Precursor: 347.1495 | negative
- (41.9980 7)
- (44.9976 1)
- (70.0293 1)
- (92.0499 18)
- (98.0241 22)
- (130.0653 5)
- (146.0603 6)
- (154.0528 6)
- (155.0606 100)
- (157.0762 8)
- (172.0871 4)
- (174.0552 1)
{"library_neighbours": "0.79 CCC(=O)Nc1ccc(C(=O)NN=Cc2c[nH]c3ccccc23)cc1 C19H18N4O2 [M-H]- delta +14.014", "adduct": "[M-H]-", "neutral_mass": "348.1586", "formula": "C20H20N4O2", "rdbe": "13", "smiles": "Cc1[nH]c2ccccc2c1C=NNC(=O)CCC(=O)Nc1ccccc1", "instrument": "Orbitrap ID-X", "collision_energy": "60% (normalized)"}
